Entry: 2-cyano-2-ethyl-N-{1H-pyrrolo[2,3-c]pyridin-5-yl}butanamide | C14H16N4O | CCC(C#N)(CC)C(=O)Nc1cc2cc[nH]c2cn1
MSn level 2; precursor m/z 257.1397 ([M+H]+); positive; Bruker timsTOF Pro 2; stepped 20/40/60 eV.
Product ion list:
strong (>30%): 117.046 [C7H5N2+] 257.141 [C14H17N4O+]
medium (5-30%): 90.035 [C6H4N+] 106.053 [C6H6N2+] 133.064 160.051 [C8H6N3O+] 239.130 [C14H15N4+]
weak (<5%): 213.078 [C11H9N4O+]
Collision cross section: 163.4
